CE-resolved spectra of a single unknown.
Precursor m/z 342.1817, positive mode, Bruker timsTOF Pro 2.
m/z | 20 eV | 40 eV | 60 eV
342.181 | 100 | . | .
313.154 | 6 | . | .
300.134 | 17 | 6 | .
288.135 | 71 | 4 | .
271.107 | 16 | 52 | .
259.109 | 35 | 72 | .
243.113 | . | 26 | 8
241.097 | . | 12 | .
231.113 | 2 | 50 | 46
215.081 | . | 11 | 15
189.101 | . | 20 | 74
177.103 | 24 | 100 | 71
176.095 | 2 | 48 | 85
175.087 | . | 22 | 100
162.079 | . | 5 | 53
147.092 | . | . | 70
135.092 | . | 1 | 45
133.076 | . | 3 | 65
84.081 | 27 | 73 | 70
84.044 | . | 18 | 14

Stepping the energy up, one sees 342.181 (C19H24N3O3+) lose its lead to 175.087 (C10H11N2O+).
- Which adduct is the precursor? [M+H]+
- Dominant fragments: 300.134 C16H18N3O3+, 288.135 C15H18N3O3+, 271.107 C15H15N2O3+, 259.109 C14H15N2O3+, 243.113 C14H15N2O2+, 241.097 C14H13N2O2+, 231.113 C13H15N2O2+, 215.081 C12H11N2O2+
- What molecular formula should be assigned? C19H23N3O3
- Canonical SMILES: CN1C(=O)CCc2cc(NC(=O)C3CC(=O)N(CC4CC4)C3)ccc21
